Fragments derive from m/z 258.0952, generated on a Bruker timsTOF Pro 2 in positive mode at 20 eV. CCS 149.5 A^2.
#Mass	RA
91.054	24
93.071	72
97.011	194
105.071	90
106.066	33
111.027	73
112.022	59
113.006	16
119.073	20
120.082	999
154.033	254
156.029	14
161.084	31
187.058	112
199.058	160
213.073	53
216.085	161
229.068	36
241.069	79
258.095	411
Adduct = [M+H-CH3OH]+
Formula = C16H19NO2S
Groups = amide; methoxy; benzene ring; thiophene
Smiles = COCc1ccc(CNC(=O)CCc2cccs2)cc1
